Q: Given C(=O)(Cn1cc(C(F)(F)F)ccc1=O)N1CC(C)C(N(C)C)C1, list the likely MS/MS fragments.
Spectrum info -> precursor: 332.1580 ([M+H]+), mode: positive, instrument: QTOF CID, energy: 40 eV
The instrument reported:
#m/z (Th)|Abund|ion
176.0326|100|C7H5F3NO+
204.0272|59|C8H5F3NO2+
148.0377|46|C6H5F3N+
129.1395|22|C7H17N2+
87.0918|12|C4H11N2+
84.0812|12|C5H10N+
100.1126|5|C6H14N+
146.0217|4|C6H3F3N+
112.1130|2|C7H14N+
158.0420|2|
Ion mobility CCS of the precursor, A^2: 168.7
